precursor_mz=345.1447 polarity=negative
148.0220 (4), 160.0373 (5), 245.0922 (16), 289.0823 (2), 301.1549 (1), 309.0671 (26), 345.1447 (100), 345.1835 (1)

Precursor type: [M-H]-. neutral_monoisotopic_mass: 346.1529. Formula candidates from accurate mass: C12H23N6O4P (+0.4 ppm), C9H21F3N8OS (+2.5 ppm), C18H22N2O5 (-2.6 ppm); 31 CHNOPSFCl formulas within 5 ppm. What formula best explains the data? C18H22N2O5. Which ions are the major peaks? 245.0922 C13H13N2O3-. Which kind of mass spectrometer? Orbitrap ID-X. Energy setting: 20% (normalized).
